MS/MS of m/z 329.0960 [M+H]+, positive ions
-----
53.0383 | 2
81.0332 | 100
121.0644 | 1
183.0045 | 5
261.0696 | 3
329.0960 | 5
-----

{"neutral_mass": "328.0882", "formula": "C17H16N2O3S", "groups": "thioether; benzene ring; furan; imidazole", "smiles": "c1coc(Cn2ccnc2SCC2COc3ccccc3O2)c1", "instrument": "Orbitrap ID-X", "collision_energy": "NCE 30%"}
